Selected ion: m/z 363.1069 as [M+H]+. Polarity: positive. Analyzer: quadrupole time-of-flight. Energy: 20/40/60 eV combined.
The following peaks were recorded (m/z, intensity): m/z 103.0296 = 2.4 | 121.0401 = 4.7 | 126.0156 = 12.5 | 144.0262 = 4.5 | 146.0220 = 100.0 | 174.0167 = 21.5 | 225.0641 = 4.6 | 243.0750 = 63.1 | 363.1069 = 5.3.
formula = C17H13F3N4O2
smiles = N#Cc1ccc(OC2CCN(C(=O)c3cccc(C(F)(F)F)n3)C2)nc1
